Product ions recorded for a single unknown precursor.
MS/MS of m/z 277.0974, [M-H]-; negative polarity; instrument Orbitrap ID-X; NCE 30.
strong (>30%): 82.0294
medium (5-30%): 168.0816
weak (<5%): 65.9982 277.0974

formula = C17H14N2O2
name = hDHODH-IN-1
smiles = CC(O)=C(C#N)C(=O)Nc1ccc(-c2ccccc2)cc1
